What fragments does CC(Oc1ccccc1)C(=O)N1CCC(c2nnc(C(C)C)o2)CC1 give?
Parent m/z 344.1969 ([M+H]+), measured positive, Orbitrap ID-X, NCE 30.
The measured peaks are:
m/e = 82.065; 109.076; 121.065; 139.087; 152.094; 194.129; 196.144; 208.144; 222.160; 250.155; 326.186; 344.196
rel. int. = 9.5; 3.9; 63.6; 5.2; 3.9; 14.4; 96.9; 4.5; 28.2; 100.0; 4.2; 13.7
